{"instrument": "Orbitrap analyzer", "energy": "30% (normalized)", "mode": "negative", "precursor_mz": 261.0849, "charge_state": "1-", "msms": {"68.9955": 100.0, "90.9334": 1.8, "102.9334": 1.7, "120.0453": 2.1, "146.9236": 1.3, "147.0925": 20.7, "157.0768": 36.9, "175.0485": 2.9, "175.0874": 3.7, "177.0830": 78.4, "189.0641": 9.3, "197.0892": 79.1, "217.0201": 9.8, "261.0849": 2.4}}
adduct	[M-H]-
formula	C11H13F3N2O2
groups	carboxylic acid; pyrazole; trifluoromethyl
smiles	FC(F)(F)c1nn(C(CC)C(=O)O)c2c1CCC2
